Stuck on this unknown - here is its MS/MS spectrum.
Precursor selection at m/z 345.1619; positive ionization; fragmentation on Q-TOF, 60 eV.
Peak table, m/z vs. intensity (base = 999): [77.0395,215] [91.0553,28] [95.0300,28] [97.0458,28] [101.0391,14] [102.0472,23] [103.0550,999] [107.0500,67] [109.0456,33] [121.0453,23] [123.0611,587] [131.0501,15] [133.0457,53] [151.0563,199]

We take [M+H]+, so the intact neutral weighs 345.1619 - 1.0073 = 344.1546 Da.
formula_candidates=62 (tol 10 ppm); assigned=C19H21FN2O3; error=+2.9 ppm; rdbe=10
Assigned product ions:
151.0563 C9H8FO+, loss of C10H14N2O2
133.0457 C9H6F+, loss of C10H16N2O3
123.0611 C8H8F+, loss of C11H14N2O3
109.0456 C7H6F+, loss of C12H16N2O3; fluorobenzyl
Substructures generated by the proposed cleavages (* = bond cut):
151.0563 *C1CCOc2ccc(F)cc21
The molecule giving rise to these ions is CNC(=O)COc1ccccc1CNC1CCOc2ccc(F)cc21 (C19H21FN2O3).
